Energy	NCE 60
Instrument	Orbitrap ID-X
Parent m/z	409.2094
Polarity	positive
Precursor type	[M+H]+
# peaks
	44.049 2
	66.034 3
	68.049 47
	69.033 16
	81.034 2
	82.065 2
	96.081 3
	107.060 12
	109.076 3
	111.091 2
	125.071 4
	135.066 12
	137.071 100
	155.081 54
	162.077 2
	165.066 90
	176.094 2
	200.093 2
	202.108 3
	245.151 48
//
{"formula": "C20H24N8O2", "smiles": "C12CN(C(=O)Cn3cnc(C)c(C)c3=O)CC1CN(c1ncnc3c1ncn3C)C2"}
